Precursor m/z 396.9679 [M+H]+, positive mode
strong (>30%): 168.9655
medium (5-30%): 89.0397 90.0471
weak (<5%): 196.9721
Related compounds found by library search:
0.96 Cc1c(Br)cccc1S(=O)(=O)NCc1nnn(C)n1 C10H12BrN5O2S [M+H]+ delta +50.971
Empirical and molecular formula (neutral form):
C12H11BrF2N2O4S
Top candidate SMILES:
Cc1ccc(Br)cc1S(=O)(=O)Nc1c(OC(F)F)noc1C
MS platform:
Bruker timsTOF Pro 2
CE:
40 eV
Collision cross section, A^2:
171.1
